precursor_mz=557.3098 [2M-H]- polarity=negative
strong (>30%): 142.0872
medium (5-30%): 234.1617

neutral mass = 279.1583
formula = C14H21N3O3
fragments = 234.1617 C13H20N3O-, 142.0872 C7H12NO2-
smiles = Cc1n[nH]c(C)c1CC(=O)N1CCCCC1CC(=O)O
instrument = Bruker timsTOF Pro 2
collision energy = 60 eV
ccs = 232.4
